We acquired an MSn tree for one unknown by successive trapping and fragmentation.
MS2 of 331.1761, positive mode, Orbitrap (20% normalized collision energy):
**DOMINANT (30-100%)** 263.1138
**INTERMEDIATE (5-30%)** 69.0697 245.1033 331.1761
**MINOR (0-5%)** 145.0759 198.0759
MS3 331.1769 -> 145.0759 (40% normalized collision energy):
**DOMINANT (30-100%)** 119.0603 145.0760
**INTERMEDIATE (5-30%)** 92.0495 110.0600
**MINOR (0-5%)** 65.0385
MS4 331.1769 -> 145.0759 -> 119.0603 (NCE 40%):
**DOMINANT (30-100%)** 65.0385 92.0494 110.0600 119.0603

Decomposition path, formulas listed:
C17H23N4O3+ -(C8H14N2O3)-> C9H9N2+ -(C2H2)-> C7H7N2+
Ion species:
[M+H]+
Which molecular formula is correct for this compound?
C17H22N4O3
Annotation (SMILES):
c1(C2CCOCC2)nc(C(=O)Nc2ccnn2C(C)C2CC2)co1
What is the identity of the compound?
N-[1-(1-cyclopropylethyl)-1H-pyrazol-5-yl]-2-(oxan-4-yl)-1,3-oxazole-4-carboxamide
